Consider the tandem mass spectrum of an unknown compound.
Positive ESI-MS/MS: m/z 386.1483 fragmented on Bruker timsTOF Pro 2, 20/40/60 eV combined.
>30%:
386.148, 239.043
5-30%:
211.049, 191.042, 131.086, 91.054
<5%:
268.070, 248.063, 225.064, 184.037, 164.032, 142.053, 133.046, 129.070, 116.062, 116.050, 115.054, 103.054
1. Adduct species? [M+H]+
2. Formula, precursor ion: C21H19F3N3O+
3. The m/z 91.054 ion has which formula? C7H7+
4. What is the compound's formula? C21H18F3N3O
5. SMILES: O=C(c1ccc(-n2ccc(C(F)(F)F)n2)cc1)N1CCC(c2ccccc2)C1
